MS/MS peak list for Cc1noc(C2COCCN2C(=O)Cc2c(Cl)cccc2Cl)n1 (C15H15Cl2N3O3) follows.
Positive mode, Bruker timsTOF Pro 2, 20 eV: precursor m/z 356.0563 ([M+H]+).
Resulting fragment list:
86.0606; 88% = C4H8NO+ / 158.9776; 100% = C7H5Cl2+ / 170.0935; 64% = C7H12N3O2+ / 186.9725; 5% = C8H5Cl2O+ / 272.0244; 43% = C12H12Cl2NO2+ / 356.0572; 23% = C15H16Cl2N3O3+
CCS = 173.9
